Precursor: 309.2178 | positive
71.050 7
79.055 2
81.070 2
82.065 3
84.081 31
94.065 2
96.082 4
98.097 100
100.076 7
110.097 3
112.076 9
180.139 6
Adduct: [M+H]+
Neutral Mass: 308.2100
Formula: C17H28N2O3
Fragments: 112.076 C6H10NO+, 100.076 C5H10NO+, 98.097 C6H12N+, 84.081 C5H10N+, 71.050 C4H7O+
Smiles: C1(CC(=O)O)(CN2CCC(CN3CCCCC3=O)CC2)CC1
Instrument: Bruker timsTOF Pro 2
Collision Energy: 60 eV
Ccs: 171.7
